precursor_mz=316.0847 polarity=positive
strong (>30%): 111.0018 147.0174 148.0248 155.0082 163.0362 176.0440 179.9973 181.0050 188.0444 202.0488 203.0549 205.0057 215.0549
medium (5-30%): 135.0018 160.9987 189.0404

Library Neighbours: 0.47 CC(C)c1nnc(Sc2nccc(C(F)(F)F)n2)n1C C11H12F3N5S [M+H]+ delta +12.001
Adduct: [M+H]+
Formula: C12H12F3N5S
Smiles: FC(F)(F)c1ccnc(Sc2nnc3n2CCCCC3)n1
Instrument: Bruker timsTOF Pro 2
Collision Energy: 60 eV
Ccs: 162.3
